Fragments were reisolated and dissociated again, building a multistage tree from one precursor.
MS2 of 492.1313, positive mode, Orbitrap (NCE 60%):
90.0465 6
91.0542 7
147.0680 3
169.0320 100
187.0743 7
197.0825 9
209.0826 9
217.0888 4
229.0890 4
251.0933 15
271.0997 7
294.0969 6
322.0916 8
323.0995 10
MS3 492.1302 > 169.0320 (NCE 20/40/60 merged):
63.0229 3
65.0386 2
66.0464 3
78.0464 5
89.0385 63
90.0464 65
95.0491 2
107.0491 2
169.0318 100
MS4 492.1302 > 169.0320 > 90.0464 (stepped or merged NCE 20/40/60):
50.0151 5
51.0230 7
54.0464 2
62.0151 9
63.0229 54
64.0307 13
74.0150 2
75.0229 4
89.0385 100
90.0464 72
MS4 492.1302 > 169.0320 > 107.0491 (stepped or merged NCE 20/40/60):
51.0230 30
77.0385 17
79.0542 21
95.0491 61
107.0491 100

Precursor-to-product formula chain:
C22H21F3N5O3S+ -(C16H18FNO3S)-> C6H3F2N4+
{"adduct": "[M+H]+", "formula": "C22H20F3N5O3S", "smiles": "CS(=O)(=O)c1cccc(CNc2nc(Nc3ccc4c(c3)CCC(=O)N4)ncc2C(F)(F)F)c1"}
